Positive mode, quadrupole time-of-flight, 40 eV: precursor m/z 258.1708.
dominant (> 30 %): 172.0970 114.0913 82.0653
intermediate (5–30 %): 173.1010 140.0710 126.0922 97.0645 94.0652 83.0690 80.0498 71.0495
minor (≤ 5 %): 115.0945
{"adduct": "[M+H]+", "formula": "C13H23NO4", "smiles": "C1C(OC)CC(COC)N1C(=O)COCC1CC1"}
